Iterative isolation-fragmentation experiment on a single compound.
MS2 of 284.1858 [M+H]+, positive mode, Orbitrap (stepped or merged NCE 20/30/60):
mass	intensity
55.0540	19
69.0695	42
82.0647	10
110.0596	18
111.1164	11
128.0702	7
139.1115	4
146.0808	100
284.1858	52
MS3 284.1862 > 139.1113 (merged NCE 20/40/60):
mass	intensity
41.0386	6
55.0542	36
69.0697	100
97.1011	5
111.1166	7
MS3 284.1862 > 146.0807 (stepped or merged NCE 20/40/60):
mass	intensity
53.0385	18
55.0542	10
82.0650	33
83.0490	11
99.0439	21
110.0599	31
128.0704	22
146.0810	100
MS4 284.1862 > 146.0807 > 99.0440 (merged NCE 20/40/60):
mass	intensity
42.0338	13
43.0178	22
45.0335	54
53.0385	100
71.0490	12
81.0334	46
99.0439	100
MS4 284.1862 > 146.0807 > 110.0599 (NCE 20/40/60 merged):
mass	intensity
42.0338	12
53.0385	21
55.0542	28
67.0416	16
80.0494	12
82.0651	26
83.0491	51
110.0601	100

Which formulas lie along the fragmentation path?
C15H26NO4+ -(C6H11NO3)-> C9H15O+
C15H26NO4+ -(C9H14O)-> C6H12NO3+ -(CH5NO)-> C5H7O2+
C15H26NO4+ -(C9H14O)-> C6H12NO3+ -(H4O2)-> C6H8NO+
formula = C15H25NO4
smiles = O=C(CC1CCCCCC1)N1CCC(O)(C(=O)O)CC1
name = 1-(2-cycloheptylacetyl)-4-hydroxypiperidine-4-carboxylic acid
